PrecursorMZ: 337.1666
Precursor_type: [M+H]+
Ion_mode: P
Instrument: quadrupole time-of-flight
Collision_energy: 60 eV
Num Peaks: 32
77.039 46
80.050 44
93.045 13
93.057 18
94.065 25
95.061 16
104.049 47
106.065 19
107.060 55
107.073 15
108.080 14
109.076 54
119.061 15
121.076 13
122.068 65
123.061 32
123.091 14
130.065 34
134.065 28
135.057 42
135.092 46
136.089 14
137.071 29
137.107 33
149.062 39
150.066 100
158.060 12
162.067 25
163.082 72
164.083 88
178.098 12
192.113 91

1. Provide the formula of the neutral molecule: C19H20N4O2
2. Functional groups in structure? tertiary amine; benzene ring
3. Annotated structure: CCn1nc2c(cc1=O)CN(Cc1cc(-c3ccccc3)no1)CC2
